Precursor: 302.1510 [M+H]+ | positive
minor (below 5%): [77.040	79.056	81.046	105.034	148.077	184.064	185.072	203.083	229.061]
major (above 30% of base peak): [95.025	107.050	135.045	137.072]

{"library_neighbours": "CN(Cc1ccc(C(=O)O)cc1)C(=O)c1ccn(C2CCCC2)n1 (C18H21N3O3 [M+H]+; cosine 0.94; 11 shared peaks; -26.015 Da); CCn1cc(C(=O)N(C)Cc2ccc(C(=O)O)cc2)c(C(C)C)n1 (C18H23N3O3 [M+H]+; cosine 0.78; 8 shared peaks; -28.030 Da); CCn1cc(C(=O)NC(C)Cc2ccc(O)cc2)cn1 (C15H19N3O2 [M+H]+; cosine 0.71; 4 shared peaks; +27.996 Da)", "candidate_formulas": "C13H20FN3O4 (-0.2 ppm), C16H19N3O3 (+3.6 ppm), C11H25F2N3S2 (-6.9 ppm); 30 CHNOPSFCl formulas within 10 ppm", "formula": "C16H19N3O3", "groups": "carboxylic acid; amide; benzene ring; pyrazole", "smiles": "CC(C)n1ccc(C(=O)N(C)Cc2ccc(C(=O)O)cc2)n1", "instrument": "Bruker timsTOF Pro 2", "collision_energy": "40 eV"}
